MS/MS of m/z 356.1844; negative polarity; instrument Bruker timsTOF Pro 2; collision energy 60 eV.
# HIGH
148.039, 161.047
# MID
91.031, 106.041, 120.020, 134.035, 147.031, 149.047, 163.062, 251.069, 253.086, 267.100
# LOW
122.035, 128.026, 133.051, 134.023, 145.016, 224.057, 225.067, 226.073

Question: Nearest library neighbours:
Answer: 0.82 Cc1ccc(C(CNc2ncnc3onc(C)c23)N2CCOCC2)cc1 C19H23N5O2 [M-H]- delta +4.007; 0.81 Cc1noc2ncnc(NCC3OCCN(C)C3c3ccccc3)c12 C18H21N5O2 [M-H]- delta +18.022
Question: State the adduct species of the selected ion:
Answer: [M-H]-
Question: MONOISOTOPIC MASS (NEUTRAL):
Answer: 357.1913
Question: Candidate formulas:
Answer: C19H26F3NO2 (+0.3 ppm), C17H23N7O2 (+1.0 ppm), C11H29Cl2N9 (-1.7 ppm), C18H32NO2PS (+7.1 ppm); 43 CHNOPSFCl formulas within 10 ppm
Question: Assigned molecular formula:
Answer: C17H23N7O2
Question: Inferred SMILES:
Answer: CCN1CCOC(CNc2ncnc3onc(C)c23)C1c1cnn(C)c1
